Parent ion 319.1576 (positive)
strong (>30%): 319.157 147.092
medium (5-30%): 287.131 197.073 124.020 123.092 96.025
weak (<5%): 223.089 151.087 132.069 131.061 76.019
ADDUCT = [M+H]+
NEUTRAL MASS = 318.1492
FORMULA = C16H19FN4O2
PRECURSOR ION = C16H20FN4O2+
FRAGMENTS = 287.131 C15H16FN4O+; 197.073 C9H10FN2O2+; 124.020 C6H3FNO+; 96.025 C5H3FN+
GROUPS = amide; methoxy; pyridine; pyrrolidine; imidazole; aryl fluoride
SMILES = COC1CC(c2nc(C)c(C)[nH]2)N(C(=O)c2ccncc2F)C1
INSTRUMENT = Bruker timsTOF Pro 2
COLLISION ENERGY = 20/40/60 eV combined
